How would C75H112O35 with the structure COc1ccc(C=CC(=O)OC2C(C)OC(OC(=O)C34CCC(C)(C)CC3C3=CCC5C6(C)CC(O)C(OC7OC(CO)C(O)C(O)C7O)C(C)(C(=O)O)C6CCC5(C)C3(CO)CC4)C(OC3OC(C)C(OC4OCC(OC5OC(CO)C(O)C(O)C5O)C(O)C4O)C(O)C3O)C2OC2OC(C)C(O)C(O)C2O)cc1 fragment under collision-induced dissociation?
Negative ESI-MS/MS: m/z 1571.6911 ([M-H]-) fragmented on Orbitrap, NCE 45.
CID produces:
[101.025] 0.69
[177.056] 0.84
[425.309] 1.00
